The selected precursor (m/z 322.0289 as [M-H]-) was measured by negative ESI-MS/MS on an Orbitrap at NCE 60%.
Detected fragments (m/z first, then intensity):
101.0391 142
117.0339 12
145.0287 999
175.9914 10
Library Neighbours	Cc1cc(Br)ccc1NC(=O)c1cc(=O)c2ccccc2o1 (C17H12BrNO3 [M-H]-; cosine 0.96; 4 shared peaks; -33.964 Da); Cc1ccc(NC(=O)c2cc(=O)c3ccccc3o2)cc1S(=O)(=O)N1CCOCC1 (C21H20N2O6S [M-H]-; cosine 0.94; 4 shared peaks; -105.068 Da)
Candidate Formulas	C16H9N3O3S (-0.9 ppm), C9H9N9OS2 (-3.0 ppm), C18H10ClNO3 (+3.9 ppm), C9H11F5NO4P (+4.9 ppm), C9H20ClFNO2PS2 (+5.0 ppm); 45 CHNOPSFCl formulas within 5 ppm
Formula	C16H9N3O3S
Precursor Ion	C16H8N3O3S-
Smiles	O=C(Nc1ccc2nsnc2c1)c1coc2ccccc2c1=O
